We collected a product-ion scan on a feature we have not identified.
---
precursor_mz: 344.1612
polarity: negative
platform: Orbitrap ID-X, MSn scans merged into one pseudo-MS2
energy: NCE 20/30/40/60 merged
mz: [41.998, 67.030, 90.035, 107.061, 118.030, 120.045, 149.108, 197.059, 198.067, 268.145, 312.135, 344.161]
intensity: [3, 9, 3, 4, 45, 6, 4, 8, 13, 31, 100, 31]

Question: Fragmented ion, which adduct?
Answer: [M-H]-
Question: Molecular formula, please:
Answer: C18H23N3O4
Question: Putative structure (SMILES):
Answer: CCC(CC)n1nccc1C(=O)NC(C(=O)OC)c1cccc(O)c1
